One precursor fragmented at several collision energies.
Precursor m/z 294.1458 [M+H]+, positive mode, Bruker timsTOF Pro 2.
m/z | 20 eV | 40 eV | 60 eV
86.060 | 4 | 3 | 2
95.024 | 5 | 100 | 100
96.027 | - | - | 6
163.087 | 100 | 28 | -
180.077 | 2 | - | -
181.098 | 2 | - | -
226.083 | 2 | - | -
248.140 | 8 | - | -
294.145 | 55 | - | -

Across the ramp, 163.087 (C9H11N2O+) is the base peak at the low end and 95.024 (C4H3N2O+) at the high end.
fragments	163.087 C9H11N2O+; 95.024 C4H3N2O+
formula	C14H19N3O4
smiles	O=C(O)C1CN(C(=O)c2ccn(C3CCCC3)n2)CCO1
